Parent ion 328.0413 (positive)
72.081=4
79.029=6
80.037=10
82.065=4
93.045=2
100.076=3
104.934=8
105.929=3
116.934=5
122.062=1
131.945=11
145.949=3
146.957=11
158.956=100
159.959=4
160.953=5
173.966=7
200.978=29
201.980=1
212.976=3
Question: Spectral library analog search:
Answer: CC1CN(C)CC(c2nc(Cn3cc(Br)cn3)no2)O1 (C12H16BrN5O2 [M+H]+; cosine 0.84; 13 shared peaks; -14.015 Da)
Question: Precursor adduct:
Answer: [M+H]+
Question: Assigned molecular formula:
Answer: C11H14BrN5O2
Question: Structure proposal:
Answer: CC1CNCC(c2nc(Cn3cc(Br)cn3)no2)O1
Question: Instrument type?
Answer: Bruker timsTOF Pro 2
Question: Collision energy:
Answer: 60 eV
Question: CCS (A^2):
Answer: 165.0
